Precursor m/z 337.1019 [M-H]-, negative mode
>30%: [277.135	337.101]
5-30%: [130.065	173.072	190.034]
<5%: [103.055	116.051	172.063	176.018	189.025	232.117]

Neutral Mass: 338.1089
Candidate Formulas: C11H20ClFN6OS (0.0 ppm), C19H18N2O2S (+0.8 ppm), C21H19ClO2 (+5.4 ppm); 81 CHNOPSFCl formulas within 10 ppm
Formula: C19H18N2O2S
Precursor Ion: C19H17N2O2S-
Rdbe: 12
Smiles: CC(NC(=O)Cn1cc(-c2ccccc2)sc1=O)c1ccccc1
Instrument: Bruker timsTOF Pro 2
Collision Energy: 20 eV
Ccs: 189.4
